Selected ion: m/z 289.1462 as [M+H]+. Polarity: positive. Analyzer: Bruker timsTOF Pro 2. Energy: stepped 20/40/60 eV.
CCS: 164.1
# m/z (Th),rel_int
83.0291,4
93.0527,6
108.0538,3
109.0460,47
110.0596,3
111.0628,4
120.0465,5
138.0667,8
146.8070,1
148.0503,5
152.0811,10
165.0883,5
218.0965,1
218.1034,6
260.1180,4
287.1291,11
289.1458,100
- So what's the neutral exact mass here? 288.1386
- Which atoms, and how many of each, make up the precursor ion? C15H18FN4O+
- Fragmentation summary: 260.1180 C14H15FN3O+; 165.0883 C8H11N3O+; 152.0811 C7H10N3O+; 148.0503 C7H6N3O+; 138.0667 C6H8N3O+; 109.0460 C7H6F+; 108.0538 C5H6N3+
- What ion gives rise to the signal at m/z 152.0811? C7H10N3O+
- Loss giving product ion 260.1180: CH3N
- Which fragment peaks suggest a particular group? 109.0460 = fluorobenzyl
- Formula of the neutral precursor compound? C15H17FN4O
- Degrees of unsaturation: 9
- List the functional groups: phenol; tertiary amine; aniline nitrogen; benzene ring; pyrrolidine; pyrimidine; aryl fluoride
- Any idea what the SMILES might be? c1ccc(CN2CCC(c3cc(O)nc(N)n3)C2)cc1F
